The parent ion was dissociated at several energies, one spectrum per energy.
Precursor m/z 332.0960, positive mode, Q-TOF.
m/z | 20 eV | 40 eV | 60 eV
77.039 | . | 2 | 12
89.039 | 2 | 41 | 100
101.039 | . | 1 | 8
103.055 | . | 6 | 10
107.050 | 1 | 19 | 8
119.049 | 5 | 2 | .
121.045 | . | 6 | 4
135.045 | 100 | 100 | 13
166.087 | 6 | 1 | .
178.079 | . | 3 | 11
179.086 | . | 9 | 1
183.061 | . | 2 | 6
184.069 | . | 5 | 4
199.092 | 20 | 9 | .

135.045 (C8H7O2+) dominates at low energy and 89.039 (C7H5+) at high energy.
Ionization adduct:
[M+H]+
Which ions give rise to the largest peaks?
135.045 C8H7O2+, 107.050 C7H7O+, 89.039 C7H5+, 77.039 C6H5+
What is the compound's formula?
C17H17NO4S
Which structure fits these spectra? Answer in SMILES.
CN(C(=O)c1cccc(CO)c1)C1CS(=O)(=O)c2ccccc21
Common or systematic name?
N-(1,1-dioxo-2,3-dihydro-1lambda6-benzothiophen-3-yl)-3-(hydroxymethyl)-N-methylbenzamide
